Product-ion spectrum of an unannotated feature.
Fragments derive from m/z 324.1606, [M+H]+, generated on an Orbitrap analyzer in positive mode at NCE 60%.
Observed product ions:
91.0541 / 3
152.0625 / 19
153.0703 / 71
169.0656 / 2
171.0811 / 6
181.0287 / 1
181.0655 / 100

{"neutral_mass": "323.1521", "precursor_ion": "C20H22NO3+", "fragments": "181.0655 C13H9O+, 171.0811 C12H11O+, 153.0703 C12H9+, 152.0625 C12H8+", "formula": "C20H21NO3", "rdbe": "11", "groups": "ester, amide, methoxy, benzene ring, piperidine", "smiles": "COC(=O)C1CCCN(C(=O)c2ccc(-c3ccccc3)cc2)C1"}
